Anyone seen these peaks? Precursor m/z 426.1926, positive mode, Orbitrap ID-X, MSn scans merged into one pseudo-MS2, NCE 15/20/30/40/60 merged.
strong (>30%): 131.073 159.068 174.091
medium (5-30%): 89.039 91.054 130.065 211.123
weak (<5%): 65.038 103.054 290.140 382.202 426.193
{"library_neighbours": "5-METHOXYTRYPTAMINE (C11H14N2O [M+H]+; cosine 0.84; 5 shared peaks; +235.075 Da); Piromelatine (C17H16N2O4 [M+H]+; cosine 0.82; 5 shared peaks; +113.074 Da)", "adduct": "[M+H]+", "formula": "C24H28ClN3O2", "precursor_ion": "C24H29ClN3O2+", "fragments": "174.091 C11H12NO+; 131.073 C9H9N+; 130.065 C9H8N+; 91.054 C7H7+; 89.039 C7H5+", "diagnostic_ions": "130.065 = indolylmethyl (quinolinium), 91.054 = benzyl/tropylium", "groups": "amide; methoxy; tertiary amine; benzene ring; indole; piperidine; aryl chloride", "smiles": "COc1ccc2c(c1)c(CN1CCC(C(=O)NCc3ccccc3Cl)CC1)cn2C", "name": "N-[(2-CHLOROPHENYL)METHYL]-1-[(5-METHOXY-1-METHYL-1H-INDOL-3-YL)METHYL]PIPERIDINE-4-CARBOXAMIDE"}
